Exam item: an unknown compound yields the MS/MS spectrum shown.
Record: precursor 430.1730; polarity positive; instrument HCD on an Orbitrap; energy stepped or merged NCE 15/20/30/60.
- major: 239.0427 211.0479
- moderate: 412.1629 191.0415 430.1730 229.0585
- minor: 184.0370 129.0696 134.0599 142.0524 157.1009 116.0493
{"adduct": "[M+H]+", "formula": "C23H22F3N3O2", "smiles": "C1CN(C(=O)c2ccc(-n3ccc(C(F)(F)F)n3)cc2)CCC1C(O)c1ccccc1"}
